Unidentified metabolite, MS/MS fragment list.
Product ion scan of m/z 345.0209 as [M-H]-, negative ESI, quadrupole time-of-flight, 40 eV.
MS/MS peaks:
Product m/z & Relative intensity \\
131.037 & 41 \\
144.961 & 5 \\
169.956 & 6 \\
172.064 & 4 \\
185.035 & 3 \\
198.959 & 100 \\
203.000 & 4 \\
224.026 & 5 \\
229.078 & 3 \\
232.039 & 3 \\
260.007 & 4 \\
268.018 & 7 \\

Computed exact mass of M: 346.0276. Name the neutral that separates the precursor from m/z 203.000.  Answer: C7H7ClO. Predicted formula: C17H12Cl2N2O2. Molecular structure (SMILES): c1(C)noc(-c2ccccc2)c1NC(=O)c1ccc(Cl)cc1Cl.
